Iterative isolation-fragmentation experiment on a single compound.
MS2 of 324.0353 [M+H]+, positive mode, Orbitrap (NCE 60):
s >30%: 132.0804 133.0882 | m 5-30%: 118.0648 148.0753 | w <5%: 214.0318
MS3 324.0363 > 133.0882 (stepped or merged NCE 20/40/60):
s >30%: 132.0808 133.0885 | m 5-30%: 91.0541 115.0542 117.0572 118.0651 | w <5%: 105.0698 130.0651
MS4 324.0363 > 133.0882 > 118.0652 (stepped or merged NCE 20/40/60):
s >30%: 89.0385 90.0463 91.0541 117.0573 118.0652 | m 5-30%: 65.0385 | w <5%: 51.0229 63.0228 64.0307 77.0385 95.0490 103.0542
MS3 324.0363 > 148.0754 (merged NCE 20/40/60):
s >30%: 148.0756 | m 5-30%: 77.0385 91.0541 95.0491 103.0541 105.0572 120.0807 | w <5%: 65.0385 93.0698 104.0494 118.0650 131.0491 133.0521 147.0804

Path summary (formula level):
C14H14NO4S2+ -(C5H3O4S2)-> C9H11N+ -(CH3)-> C8H8N+
formula: C14H13NO4S2
smiles: O=C(O)c1sccc1S(=O)(=O)N1CCCc2ccccc21
